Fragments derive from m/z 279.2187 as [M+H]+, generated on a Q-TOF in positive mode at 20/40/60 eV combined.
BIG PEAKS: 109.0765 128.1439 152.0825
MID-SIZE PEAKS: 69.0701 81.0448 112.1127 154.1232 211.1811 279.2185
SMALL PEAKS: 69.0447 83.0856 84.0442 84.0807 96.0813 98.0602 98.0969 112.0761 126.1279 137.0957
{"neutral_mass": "278.2107", "precursor_ion": "C15H27N4O+", "fragments": "152.0825 C7H10N3O+; 128.1439 C8H18N+; 109.0765 C6H9N2+", "formula": "C15H26N4O", "rdbe": "5", "groups": "urea, pyrazole", "smiles": "CC1(C)CCCN(C(=O)NCCCn2cccn2)CC1"}
